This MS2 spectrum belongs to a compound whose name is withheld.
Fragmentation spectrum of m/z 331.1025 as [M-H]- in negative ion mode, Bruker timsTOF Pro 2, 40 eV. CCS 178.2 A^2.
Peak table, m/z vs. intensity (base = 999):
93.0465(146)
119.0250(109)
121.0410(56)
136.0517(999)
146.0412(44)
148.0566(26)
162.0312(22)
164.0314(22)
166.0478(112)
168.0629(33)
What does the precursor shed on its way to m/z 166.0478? C7H7N3O2. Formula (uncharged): C16H14F2N4O2. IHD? 11. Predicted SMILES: NC(=O)c1ccc(NC(=O)N2CCc3c(F)cc(F)cc3C2)cn1.
